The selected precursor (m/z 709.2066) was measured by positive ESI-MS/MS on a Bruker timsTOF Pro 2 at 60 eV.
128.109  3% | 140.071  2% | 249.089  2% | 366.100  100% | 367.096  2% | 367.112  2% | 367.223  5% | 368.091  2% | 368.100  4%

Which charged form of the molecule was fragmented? [2M+Na]+. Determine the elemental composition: C15H21NO6S. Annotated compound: methyl 3-{[2-(hydroxymethyl)-5-methylmorpholin-4-yl]sulfonyl}-4-methylbenzoate. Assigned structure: OCC1CN(S(=O)(=O)c2cc(C(=O)OC)ccc2C)C(C)CO1.
